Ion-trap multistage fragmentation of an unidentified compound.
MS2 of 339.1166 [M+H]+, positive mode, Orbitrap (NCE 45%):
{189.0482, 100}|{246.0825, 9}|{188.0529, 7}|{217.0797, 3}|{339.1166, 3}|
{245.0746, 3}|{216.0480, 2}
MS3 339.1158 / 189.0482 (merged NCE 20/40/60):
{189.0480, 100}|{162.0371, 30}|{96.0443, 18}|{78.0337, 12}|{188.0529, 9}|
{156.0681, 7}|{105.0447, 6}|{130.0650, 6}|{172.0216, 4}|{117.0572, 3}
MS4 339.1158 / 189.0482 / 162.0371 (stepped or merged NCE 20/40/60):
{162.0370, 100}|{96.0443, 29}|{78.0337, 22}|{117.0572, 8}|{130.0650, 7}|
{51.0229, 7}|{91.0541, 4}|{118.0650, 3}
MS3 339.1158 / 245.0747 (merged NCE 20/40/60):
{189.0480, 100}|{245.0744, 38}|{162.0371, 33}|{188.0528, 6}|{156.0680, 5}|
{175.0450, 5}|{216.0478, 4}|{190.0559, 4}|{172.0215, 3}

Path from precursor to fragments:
C19H19N2O2S+, minus C9H10O2 gives C10H9N2S+, minus CHN gives C9H8NS+
C19H19N2O2S+, minus C6H6O gives C13H13N2OS+
Which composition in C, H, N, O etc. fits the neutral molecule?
C19H18N2O2S
Report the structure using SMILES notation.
CC(Oc1ccccc1)C(=O)NCc1ccnc(-c2ccsc2)c1
